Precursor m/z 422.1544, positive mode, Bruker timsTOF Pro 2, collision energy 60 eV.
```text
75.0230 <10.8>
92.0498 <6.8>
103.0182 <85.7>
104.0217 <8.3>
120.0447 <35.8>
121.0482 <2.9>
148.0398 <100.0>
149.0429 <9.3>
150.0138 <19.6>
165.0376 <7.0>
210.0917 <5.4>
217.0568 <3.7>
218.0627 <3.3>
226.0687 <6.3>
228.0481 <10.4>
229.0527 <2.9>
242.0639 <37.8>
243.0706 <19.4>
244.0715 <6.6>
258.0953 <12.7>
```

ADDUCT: [M+H]+
FORMULA: C23H23N3O3S
SMILES: COc1ccccc1-c1csc(C2CCCN(C(=O)c3ccc(C(N)=O)cc3)C2)n1
